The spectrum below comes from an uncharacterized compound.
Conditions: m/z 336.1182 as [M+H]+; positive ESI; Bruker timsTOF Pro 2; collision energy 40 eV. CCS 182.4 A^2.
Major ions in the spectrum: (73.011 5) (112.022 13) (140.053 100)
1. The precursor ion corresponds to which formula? C16H19FN3O2S+
2. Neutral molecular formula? C16H18FN3O2S
3. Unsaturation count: 9
4. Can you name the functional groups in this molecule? amide, benzene ring, thiazole, aryl fluoride
5. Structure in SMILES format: CCC(NC(=O)C(=O)Nc1ccc(C)cc1F)c1ncc(C)s1
